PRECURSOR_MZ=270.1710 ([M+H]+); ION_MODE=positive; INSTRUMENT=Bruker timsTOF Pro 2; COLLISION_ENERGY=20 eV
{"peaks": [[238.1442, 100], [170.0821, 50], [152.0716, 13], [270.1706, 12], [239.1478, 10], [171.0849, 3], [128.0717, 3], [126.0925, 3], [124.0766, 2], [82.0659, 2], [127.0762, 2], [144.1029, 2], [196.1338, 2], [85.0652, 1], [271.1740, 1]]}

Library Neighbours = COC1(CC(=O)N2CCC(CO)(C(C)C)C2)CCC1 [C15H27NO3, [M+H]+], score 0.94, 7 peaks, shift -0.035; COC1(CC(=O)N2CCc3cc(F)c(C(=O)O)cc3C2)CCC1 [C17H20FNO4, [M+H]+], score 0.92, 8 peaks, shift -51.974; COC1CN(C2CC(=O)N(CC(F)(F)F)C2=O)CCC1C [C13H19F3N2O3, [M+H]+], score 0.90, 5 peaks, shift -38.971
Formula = C14H23NO4
Smiles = COC1(CC(=O)N2CCC(CC(=O)O)CC2)CCC1
